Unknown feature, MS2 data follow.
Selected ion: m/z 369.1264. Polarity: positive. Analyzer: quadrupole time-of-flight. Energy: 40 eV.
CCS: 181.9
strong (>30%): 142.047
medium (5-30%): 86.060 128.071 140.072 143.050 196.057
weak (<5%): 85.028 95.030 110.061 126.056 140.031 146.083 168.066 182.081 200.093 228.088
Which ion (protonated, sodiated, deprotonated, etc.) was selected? [M+H]+
Theoretical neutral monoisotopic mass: 368.1184
Proposed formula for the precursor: C17H19F2N2O5+
Formula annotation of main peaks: 196.057 C10H8F2NO+, 168.066 C8H10NO3+, 142.047 C7H6F2N+, 128.071 C6H10NO2+, 86.060 C4H8NO+
Fragment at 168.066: C8H10NO3+
Loss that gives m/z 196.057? C7H11NO4
Formula: C17H18F2N2O5
RDB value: 9
What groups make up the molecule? carboxylic acid, amide, lactam, benzene ring, morpholine, aryl fluoride
Suggested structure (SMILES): O=C(O)CC1CN(C(=O)C2CC(=O)N(c3ccc(F)cc3F)C2)CCO1
